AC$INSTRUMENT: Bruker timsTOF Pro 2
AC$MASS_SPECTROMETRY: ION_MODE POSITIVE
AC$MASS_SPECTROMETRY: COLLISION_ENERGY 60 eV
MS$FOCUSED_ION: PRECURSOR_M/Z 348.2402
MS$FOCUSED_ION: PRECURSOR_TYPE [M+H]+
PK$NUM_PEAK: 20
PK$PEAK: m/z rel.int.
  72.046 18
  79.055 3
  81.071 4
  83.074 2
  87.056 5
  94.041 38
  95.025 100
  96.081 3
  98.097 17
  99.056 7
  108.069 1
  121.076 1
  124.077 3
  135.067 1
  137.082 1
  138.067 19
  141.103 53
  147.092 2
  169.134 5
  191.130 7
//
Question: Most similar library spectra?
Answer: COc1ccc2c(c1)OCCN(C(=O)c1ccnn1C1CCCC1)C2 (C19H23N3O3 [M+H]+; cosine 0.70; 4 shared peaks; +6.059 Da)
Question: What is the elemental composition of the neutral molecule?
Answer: C18H29N5O2
Question: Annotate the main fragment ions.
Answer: 141.103 C7H13N2O+, 95.025 C4H3N2O+, 94.041 C4H4N3+
Question: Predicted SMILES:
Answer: CN(C)C(=O)N1CCN(C(=O)c2ccnn2C2CCCC2)C(C)(C)C1
